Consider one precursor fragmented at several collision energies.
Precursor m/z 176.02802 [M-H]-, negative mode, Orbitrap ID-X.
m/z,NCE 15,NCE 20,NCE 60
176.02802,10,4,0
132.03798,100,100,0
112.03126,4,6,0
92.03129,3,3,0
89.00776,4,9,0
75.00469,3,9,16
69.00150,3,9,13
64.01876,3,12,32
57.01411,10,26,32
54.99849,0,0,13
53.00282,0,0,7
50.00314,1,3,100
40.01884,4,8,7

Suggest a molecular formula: C5H5F2N3O2
What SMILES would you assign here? Cn1nnc(C(=O)O)c1C(F)F
